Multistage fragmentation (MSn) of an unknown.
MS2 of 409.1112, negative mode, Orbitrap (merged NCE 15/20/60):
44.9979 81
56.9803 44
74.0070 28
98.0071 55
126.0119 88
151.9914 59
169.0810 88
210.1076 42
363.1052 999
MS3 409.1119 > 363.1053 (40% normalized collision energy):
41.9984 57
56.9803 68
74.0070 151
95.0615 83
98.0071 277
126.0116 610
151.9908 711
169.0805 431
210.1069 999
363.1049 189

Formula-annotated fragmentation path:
C18H22ClN4O3S- -(CH2O2)-> C17H20ClN4OS-
Q: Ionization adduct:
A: [M+HCOO]-
Q: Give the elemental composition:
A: C17H21ClN4OS
Q: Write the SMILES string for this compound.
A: Cc1nc(CN2CCCN(C(=O)Nc3cccc(Cl)c3)CC2)cs1
